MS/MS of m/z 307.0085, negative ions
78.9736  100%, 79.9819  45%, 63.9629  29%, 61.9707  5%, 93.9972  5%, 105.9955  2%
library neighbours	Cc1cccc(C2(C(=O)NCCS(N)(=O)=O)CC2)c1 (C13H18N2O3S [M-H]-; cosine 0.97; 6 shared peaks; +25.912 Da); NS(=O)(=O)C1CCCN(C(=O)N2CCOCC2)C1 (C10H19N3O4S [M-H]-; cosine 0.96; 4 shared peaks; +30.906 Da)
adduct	[M-H]-
formula	C11H14Cl2N2O2S
fragments	79.9819 H2NO2S-; 78.9736 HNO2S-; 63.9629 O2S-
name	2-(6,8-dichloro-1,2,3,4-tetrahydroisoquinolin-2-yl)ethane-1-sulfonamide
smiles	NS(=O)(=O)CCN1CCc2cc(Cl)cc(Cl)c2C1
instrument	Bruker timsTOF Pro 2
collision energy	60 eV
ccs	171.8
